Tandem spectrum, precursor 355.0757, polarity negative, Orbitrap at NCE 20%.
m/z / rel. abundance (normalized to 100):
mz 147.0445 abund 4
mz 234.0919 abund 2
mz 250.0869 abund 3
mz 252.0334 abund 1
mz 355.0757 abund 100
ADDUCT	[M-H]-
NEUTRAL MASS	356.0831
PRECURSOR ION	C18H15N2O4S-
FORMULA	C18H16N2O4S
RDBE	12
GROUPS	amide, sulfonamide, benzene ring
SMILES	CC(=O)NS(=O)(=O)c1ccc(-c2c(-c3ccccc3)noc2C)cc1
